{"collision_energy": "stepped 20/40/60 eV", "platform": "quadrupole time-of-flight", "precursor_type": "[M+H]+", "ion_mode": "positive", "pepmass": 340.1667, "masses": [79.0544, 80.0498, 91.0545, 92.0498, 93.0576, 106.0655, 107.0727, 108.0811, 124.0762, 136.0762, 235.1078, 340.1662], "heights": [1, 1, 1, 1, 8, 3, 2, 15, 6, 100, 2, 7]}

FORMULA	C19H21N3O3
FRAGMENTS	136.0762 C8H10NO+, 124.0762 C7H10NO+, 108.0811 C7H10N+, 106.0655 C7H8N+, 93.0576 C6H7N+
SMILES	Cc1cc(C)c(CNC(=O)C2CC(=O)N(c3ccccc3)C2)c(=O)[nH]1
